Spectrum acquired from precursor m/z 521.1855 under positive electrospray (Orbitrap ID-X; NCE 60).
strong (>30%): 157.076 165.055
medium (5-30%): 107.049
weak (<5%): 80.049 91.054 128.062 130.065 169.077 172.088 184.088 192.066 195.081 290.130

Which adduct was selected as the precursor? [M+H]+
Molecular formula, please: C27H28N4O5S
Best-matching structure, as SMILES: c1ccc(OCC(=O)OC(C)C)cc1CN(Cc1ccc(-n2cccn2)cc1)S(=O)(=O)c1cccnc1
Compound: Taprenepag isopropyl
